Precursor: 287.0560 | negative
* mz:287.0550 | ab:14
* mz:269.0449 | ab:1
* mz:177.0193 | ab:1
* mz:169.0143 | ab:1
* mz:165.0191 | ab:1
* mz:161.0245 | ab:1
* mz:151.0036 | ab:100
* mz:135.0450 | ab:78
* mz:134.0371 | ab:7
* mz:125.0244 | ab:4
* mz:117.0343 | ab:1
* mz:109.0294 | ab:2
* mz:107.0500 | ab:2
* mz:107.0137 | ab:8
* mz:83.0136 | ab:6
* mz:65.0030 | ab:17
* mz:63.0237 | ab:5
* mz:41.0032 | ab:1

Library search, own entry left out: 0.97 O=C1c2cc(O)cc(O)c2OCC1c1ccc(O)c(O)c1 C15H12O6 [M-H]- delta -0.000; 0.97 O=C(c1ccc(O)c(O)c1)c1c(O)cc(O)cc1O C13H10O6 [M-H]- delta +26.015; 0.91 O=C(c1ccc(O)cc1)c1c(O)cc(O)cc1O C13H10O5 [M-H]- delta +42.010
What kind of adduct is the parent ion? [M-H]-
Formulas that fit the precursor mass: C15H12O6 (-0.4 ppm), C11H8F4N4O (-0.5 ppm), C9H13N4O5P (+3.2 ppm), C9H21O4PS2 (+4.8 ppm), C8H9FN6O5 (+5.0 ppm); 30 CHNOPSFCl formulas within 5 ppm
Identify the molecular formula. C15H12O6
Annotated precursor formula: C15H11O6-
What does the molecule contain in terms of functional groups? ketone, phenol, benzene ring
Annotation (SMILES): c1cc(C2CC(=O)c3c(O)cc(O)cc3O2)cc(O)c1O
Which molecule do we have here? Eriodictyol
Has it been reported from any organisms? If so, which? Vicia faba, Arachis hypogaea and others
Instrument: Orbitrap ID-X
Which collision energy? NCE 20/30/60 merged
